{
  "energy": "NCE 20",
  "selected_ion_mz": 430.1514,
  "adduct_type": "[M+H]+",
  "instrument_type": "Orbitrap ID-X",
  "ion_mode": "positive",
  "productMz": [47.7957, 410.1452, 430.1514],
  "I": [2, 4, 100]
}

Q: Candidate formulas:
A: C14H27F4NO7S (-0.7 ppm), C18H22F3N5O2S (-1.2 ppm), C15H29ClFN5O2S2 (+1.4 ppm), C11H27F3N5O5PS (+4.3 ppm), C22H30Cl2FNS (-4.4 ppm); 92 CHNOPSFCl formulas within 5 ppm
Q: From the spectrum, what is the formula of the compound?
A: C18H22F3N5O2S
Q: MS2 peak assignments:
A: 410.1452 C18H22F2N5O2S+
Q: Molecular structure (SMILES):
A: CC(C)n1cnc(S(=O)(=O)N2CCC3CN(c4ccc(C(F)(F)F)cn4)CC32)c1
